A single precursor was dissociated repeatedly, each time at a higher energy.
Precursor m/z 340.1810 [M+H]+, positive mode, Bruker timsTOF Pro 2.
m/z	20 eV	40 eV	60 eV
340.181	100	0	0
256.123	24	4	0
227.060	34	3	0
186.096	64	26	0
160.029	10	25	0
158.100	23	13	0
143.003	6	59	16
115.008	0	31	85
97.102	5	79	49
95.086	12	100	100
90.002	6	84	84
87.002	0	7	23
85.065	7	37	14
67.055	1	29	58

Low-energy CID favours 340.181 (C15H26N5O2S+), whereas high-energy CID favours 95.086 (C7H11+).
FRAGMENTS: 256.123 C10H18N5OS+; 227.060 C8H11N4O2S+; 186.096 C9H16NOS+; 160.029 C3H6N5OS+; 158.100 C8H16NS+; 143.003 C3H3N4OS+; 115.008 C2H3N4S+; 97.102 C7H13+
FORMULA: C15H25N5O2S
SMILES: CC1CCC(NC(=O)CSc2nnnn2C2CCOCC2)CC1
